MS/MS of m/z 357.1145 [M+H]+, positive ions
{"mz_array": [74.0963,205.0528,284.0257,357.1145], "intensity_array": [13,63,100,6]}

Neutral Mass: 356.1074
Candidate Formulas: C14H21N4O3PS (+0.1 ppm), C15H21ClN4O2S (-0.4 ppm), C10H18F2N6O4S (-1.7 ppm), C18H22F2OS2 (-2.2 ppm); 53 CHNOPSFCl formulas within 5 ppm
Formula: C15H21ClN4O2S
Fragments: 284.0257 C11H11ClN3O2S+; 205.0528 C11H10ClN2+; 74.0963 C4H12N+
Neutral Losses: C4H11N (diethylamine) to 284.0257
Groups: sulfonamide; benzene ring; imidazole; aryl chloride
Smiles: c1(C(NS(=O)(=O)N(CC)CC)c2ccc(Cl)cc2)nccn1C
Instrument: Orbitrap ID-X
Collision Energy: NCE 15
